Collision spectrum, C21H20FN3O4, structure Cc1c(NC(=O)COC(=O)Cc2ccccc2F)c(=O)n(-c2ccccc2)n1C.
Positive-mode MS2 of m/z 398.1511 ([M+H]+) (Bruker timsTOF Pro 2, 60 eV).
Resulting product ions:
Peak m/z | Abund | assignment
109.0449 | 999 | C7H6F+
123.0554 | 263 | 
147.0920 | 176 | C9H11N2+
214.0975 | 138 | C12H12N3O+
104.0498 | 118 | 
216.1125 | 71 | C12H14N3O+
83.0607 | 67 | C4H7N2+
106.0653 | 64 | 
83.0293 | 64 | 
77.0387 | 57 | C6H5+
94.0651 | 57 | 
CCS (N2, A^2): 193.1
